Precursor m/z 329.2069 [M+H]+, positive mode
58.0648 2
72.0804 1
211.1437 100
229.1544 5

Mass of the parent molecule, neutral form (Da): 328.1998
Proposed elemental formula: C16H28N2O5
What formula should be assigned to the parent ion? C16H29N2O5+
Chemical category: Organic acids and derivatives > Carboxylic acids and derivatives > Amino acids, peptides, and analogues
Substructures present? ester; amide; carbamate
Predicted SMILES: C1(NC(=O)C(OC(C)=O)C(CCC)NC(=O)OC(C)(C)C)CC1
Instrument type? Orbitrap ID-X
Energy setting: NCE 20%
